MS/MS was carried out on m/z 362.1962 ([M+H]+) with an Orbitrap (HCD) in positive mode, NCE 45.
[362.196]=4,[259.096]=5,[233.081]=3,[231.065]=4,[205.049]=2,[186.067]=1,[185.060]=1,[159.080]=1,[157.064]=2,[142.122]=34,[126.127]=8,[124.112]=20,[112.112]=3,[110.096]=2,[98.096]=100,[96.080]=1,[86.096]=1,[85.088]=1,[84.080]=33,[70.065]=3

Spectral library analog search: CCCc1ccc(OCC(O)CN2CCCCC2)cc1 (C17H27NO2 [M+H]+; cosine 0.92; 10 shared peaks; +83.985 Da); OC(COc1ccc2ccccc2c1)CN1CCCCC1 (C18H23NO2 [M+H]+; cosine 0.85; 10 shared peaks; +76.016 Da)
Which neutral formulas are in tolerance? C20H27NO5 (0.0 ppm), C13H27N7O3S (-1.9 ppm), C15H28ClN5O3 (+2.4 ppm), C13H24FN7O4 (+4.3 ppm); 22 CHNOPSFCl formulas within 5 ppm
Determine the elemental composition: C20H27NO5
Composition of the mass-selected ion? C20H28NO5+
Top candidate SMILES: CCOC(=O)c1oc2cccc(OCC(O)CN3CCCCC3)c2c1C
